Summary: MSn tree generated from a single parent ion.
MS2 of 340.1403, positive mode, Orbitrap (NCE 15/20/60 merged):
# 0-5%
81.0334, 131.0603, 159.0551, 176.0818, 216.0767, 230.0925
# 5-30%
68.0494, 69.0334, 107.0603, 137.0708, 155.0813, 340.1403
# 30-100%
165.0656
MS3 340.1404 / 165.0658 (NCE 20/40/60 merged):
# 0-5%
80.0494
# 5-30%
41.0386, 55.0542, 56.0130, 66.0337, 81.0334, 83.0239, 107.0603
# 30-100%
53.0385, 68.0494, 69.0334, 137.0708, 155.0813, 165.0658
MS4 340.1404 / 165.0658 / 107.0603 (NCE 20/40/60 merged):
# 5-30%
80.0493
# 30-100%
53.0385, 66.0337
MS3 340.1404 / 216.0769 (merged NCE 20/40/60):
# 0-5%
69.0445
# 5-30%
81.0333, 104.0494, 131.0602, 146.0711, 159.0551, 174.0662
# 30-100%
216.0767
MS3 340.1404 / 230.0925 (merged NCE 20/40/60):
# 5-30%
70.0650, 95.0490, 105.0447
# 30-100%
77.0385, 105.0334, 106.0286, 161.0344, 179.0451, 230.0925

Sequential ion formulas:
C17H18N5O3+, minus C9H9N3O gives C8H9N2O2+, minus C2H2O2 gives C6H7N2+
C17H18N5O3+, minus C6H8N2O gives C11H10N3O2+
Precursor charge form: [M+H]+. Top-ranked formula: C17H17N5O3. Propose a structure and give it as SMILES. Cc1ncn(CC(=O)NCc2nccnc2-c2ccco2)c(=O)c1C.
